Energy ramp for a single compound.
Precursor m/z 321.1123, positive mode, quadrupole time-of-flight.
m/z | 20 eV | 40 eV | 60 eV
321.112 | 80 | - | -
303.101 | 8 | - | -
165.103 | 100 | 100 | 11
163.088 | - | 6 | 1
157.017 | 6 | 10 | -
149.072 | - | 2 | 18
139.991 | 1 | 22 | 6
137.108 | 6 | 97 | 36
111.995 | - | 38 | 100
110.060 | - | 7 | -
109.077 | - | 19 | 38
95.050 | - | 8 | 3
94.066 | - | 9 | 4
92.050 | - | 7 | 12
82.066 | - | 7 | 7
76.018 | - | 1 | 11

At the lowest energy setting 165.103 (C9H13N2O+) is the base peak; at the highest, 111.995 (C5H3ClN+) is.
Which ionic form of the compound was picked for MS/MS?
[M+H]+
Which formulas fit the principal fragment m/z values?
165.103 C9H13N2O+, 157.017 C6H6ClN2O+, 139.991 C6H3ClNO+, 137.108 C8H13N2+, 111.995 C5H3ClN+, 109.077 C6H9N2+, 76.018 C5H2N+
Which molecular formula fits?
C15H17ClN4O2
Please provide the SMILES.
CCc1n[nH]c(=O)c(CNC(=O)c2ncccc2Cl)c1CC
Q: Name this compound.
3-chloro-N-[(5,6-diethyl-3-oxo-2,3-dihydropyridazin-4-yl)methyl]pyridine-2-carboxamide
